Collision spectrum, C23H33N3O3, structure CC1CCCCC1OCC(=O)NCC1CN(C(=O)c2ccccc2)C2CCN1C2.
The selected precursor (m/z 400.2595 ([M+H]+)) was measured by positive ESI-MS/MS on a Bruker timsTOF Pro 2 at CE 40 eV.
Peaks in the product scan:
+++, above 30% of base peak: 304.166 229.134 105.034
++, 5-30%: 400.261 276.134 258.124 235.108 191.118 160.076 154.098 152.118 125.108 114.055 108.081 97.101
+, below 5%: 246.160 171.100 123.092 77.039 70.065
Collision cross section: 210.4
